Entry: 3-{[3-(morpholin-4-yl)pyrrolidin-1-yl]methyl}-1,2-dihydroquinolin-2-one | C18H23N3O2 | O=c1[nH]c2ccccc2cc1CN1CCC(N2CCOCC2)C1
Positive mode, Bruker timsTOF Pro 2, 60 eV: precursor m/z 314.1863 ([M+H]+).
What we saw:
77.039 (6) (C6H5+) / 103.054 (19) / 115.055 (13) / 128.049 (7) (C9H6N+) / 128.095 (3) (C6H12N2O+) / 130.065 (100) (C9H8N+) / 154.066 (3) / 158.060 (27) (C10H8NO+)
CCS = 174.9
